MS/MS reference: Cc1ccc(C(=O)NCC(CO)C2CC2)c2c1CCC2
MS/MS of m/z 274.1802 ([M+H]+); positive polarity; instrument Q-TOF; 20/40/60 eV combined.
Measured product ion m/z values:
n	MZ	norm. int.	Ion
1	91.0545	28	C7H7+
2	115.0546	9	C9H7+
3	116.0623	17	C9H8+
4	128.0621	2	C10H8+
5	129.0702	7	C10H9+
6	131.0859	29	C10H11+
7	159.0810	100	C11H11O+
8	274.1808	9	C17H24NO2+
